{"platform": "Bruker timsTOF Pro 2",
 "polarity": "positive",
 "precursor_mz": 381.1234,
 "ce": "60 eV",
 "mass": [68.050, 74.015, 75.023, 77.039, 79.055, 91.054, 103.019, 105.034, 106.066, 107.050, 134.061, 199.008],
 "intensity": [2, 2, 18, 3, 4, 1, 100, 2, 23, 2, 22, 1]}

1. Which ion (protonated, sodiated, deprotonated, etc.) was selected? [M+H]+
2. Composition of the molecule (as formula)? C16H20N4O5S
3. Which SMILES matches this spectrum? c1(C2CC(OC)CN2S(=O)(=O)c2ccc(C(=O)NC)cc2)nc(C)no1
